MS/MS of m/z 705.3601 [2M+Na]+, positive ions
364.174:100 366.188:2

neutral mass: 341.1852
formula: C18H23N5O2
precursor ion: C36H46N10NaO4+
fragments: 364.174 C18H23N5NaO2+
instrument: Bruker timsTOF Pro 2
collision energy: 20/40/60 eV combined
ccs: 264.4
